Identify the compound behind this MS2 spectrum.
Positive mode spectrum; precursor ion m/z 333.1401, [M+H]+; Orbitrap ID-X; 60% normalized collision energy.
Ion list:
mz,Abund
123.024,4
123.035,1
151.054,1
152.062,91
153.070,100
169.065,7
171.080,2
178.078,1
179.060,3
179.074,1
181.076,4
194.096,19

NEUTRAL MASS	332.1325
PRECURSOR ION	C21H18FN2O+
FRAGMENTS	194.096 C14H12N+; 153.070 C12H9+; 152.062 C12H8+; 123.024 C7H4FO+
FORMULA	C21H17FN2O
SMILES	CC(=NNC(=O)c1cccc(F)c1)c1ccc(-c2ccccc2)cc1
